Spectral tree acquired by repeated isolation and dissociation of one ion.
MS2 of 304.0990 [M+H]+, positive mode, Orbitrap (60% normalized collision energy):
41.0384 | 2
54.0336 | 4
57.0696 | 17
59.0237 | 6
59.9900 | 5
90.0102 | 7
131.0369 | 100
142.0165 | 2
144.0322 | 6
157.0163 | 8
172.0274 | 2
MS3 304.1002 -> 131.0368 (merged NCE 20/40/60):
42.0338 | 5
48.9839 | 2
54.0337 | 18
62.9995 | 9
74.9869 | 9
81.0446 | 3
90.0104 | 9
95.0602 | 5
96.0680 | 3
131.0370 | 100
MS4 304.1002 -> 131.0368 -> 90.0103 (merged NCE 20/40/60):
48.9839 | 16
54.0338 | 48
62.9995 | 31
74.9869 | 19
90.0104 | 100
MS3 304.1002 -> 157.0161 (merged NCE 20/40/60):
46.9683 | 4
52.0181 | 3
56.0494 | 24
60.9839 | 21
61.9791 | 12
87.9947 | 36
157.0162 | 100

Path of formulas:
C11H19ClN5OS+ -(C6H11N3OS)-> C5H8ClN2+ -(C2H3N)-> C3H5ClN+
C11H19ClN5OS+ -(C5H13N3S)-> C6H6ClN2O+
- Formula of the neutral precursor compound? C11H18ClN5OS
- Annotated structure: CCCCNC(=S)NNC(=O)c1c(Cl)c(C)nn1C
